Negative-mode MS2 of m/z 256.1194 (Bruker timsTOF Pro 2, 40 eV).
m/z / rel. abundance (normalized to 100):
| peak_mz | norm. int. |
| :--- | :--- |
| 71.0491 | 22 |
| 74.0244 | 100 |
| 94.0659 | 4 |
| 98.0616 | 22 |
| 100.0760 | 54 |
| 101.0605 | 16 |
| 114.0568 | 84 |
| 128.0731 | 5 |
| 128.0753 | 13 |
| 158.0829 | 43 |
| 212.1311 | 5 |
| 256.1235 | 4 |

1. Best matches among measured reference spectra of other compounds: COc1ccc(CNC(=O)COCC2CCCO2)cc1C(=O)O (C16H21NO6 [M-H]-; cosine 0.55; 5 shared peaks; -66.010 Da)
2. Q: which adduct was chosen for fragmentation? [M-H]-
3. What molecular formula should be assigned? C12H19NO5
4. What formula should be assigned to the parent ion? C12H18NO5-
5. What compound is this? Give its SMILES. O=C(O)C1CCN(C(=O)COCC2CCCO2)C1
